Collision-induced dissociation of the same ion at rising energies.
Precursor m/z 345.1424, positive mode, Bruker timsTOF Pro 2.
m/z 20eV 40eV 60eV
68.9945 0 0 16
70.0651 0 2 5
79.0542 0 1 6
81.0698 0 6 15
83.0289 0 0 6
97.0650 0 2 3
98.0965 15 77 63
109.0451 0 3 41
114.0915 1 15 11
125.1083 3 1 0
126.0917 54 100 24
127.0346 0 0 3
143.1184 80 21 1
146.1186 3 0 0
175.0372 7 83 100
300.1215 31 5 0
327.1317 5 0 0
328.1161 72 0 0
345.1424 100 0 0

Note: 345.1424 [C16H20F3N2O3+] is the top peak at low CE, replaced by 175.0372 [C8H6F3O+] once the energy is high.
Anyone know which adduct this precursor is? [M+H]+. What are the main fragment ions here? 328.1161 C16H17F3NO3+, 300.1215 C15H17F3NO2+, 175.0372 C8H6F3O+, 143.1184 C7H15N2O+, 126.0917 C7H12NO+, 114.0915 C6H12NO+, 98.0965 C6H12N+, 81.0698 C6H9+. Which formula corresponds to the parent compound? C16H19F3N2O3. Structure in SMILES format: C(N)(=O)C1CCC(C)N(C(=O)Cc2ccc(OC(F)(F)F)cc2)C1.
